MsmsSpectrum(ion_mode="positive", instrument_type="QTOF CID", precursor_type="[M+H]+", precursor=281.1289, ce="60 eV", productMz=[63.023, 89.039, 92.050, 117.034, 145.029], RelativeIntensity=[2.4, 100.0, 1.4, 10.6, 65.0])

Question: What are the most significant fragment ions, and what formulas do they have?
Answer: 145.029 C9H5O2+, 117.034 C8H5O+, 89.039 C7H5+
Question: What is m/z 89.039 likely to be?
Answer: C7H5+
Question: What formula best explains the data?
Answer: C17H16N2O2
Question: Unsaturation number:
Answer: 11
Question: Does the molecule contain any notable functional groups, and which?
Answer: amide, benzene ring, pyridine, furan
Question: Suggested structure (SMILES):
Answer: CCN(Cc1ccccn1)C(=O)c1coc2ccccc12
